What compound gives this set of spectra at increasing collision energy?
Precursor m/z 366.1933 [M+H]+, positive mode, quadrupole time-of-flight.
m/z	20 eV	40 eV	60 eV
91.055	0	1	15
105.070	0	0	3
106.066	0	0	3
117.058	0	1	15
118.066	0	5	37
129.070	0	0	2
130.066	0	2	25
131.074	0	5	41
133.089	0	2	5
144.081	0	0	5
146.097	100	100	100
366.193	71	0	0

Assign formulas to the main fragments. 146.097 C10H12N+; 131.074 C9H9N+; 130.066 C9H8N+; 118.066 C8H8N+; 117.058 C8H7N+; 91.055 C7H7+. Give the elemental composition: C20H23N5O2. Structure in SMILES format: Cc1nc(C#N)c(N2CCN(C(=O)CN3CCCc4ccccc43)CC2)o1. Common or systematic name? 2-methyl-5-{4-[2-(1,2,3,4-tetrahydroquinolin-1-yl)acetyl]piperazin-1-yl}-1,3-oxazole-4-carbonitrile.
